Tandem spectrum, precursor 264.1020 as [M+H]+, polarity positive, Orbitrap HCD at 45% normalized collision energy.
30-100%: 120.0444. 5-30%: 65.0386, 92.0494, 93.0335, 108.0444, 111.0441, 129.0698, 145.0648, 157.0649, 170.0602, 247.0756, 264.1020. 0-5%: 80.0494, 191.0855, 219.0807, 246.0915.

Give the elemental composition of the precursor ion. C17H14NO2+. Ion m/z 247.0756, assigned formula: C17H11O2+. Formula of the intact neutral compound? C17H13NO2. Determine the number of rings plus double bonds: 12. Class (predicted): Naphthalenes / Naphthols and derivatives. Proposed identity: HAMNO. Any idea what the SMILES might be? Oc1ccccc1N=Cc1c(O)ccc2ccccc12.
